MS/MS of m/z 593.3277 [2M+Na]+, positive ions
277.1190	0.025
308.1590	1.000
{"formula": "C13H23N3O4", "fragments": "308.1590 C13H23N3NaO4+", "instrument": "Bruker timsTOF Pro 2", "collision_energy": "20 eV", "ccs": "254.2"}
